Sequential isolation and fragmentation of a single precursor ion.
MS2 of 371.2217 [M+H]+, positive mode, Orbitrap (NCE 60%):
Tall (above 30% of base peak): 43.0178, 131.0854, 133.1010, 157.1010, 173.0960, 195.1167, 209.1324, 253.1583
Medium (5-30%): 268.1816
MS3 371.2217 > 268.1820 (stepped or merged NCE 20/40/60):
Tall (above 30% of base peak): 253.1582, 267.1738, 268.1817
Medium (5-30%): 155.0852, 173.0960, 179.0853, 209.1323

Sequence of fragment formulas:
C23H31O4+ -(C4H7O3)-> C19H24O+
{"formula": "C23H30O4", "smiles": "CC(=O)OC1(C(C)=O)CCC2C3C=C(C)C4=CC(=O)CCC4C3CCC21C", "name": "Nomegestrol acetate"}
